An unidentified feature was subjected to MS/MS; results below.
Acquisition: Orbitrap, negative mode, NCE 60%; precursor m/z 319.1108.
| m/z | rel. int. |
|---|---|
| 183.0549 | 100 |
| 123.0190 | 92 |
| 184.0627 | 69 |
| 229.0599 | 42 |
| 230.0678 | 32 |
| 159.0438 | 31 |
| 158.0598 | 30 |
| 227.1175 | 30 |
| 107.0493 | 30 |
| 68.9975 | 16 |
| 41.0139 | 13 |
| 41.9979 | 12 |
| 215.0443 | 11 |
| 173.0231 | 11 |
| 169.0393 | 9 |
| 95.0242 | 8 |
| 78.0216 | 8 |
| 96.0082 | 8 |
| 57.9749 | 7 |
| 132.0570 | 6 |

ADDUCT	[M-H]-
FORMULA	C16H20N2O3S
SMILES	CCCOc1ccc(Cc2c(O)nc(SC)[nH]c2=O)cc1C
NAME	5-(3-methyl-4-propoxybenzyl)-2-(methylsulfanyl)-4,6-pyrimidinediol
